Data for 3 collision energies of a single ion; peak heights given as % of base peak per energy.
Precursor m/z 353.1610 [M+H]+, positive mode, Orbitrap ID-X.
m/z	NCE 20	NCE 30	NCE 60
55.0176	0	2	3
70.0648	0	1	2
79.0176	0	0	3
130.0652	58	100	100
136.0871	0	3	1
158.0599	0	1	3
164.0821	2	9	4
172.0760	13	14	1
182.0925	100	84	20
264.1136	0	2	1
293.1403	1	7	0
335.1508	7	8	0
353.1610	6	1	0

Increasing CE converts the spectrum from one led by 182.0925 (C8H12N3O2+) to one led by 130.0652 (C9H8N+).
Question: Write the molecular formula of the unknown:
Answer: C19H20N4O3
Question: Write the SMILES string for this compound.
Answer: CC1Cn2nc(C(=O)O)cc2CN1C(=O)CCc1c[nH]c2ccccc12
